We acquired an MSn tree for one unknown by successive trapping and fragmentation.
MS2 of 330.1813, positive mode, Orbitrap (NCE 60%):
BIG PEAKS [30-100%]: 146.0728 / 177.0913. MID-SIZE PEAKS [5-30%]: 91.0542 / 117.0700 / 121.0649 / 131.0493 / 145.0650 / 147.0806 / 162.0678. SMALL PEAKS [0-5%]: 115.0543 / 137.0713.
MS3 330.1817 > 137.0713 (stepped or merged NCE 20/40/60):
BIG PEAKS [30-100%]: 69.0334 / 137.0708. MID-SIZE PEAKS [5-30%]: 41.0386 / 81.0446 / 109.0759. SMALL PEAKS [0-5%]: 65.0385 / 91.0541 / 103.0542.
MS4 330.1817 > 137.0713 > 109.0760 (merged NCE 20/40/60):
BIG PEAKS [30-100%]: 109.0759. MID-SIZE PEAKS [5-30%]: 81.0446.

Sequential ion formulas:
C18H24N3O3+ -(C11H15NO2)-> C7H9N2O+ -(CO)-> C6H9N2+
Q: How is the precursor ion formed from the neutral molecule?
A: [M+H]+
Q: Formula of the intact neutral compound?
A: C18H23N3O3
Q: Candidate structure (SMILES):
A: COc1cc2c(cc1OC)C(NC(=O)CCCn1cccn1)CC2
